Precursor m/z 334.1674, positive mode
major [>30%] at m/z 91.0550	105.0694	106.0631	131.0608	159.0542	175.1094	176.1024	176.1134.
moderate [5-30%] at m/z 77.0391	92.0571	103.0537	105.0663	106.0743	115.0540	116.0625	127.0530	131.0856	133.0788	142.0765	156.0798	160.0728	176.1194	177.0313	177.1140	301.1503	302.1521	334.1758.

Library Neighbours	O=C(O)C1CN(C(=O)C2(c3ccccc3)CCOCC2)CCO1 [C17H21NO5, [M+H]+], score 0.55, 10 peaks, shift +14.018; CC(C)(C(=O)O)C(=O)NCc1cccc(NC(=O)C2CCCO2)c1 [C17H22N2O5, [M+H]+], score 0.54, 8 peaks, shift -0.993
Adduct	[M+H]+
Candidate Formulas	C19H19N5O (+3.5 ppm), C16H23N5OS (-6.6 ppm), C12H26ClF2N3O3 (-8.9 ppm); 33 CHNOPSFCl formulas within 10 ppm
Formula	C19H19N5O
Precursor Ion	C19H20N5O+
Smiles	O=C(Cc1ccc(-n2cnnn2)cc1)NCC1CC1c1ccccc1
Instrument	Bruker timsTOF Pro 2
Collision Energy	20/40/60 eV combined
Ccs	179.0
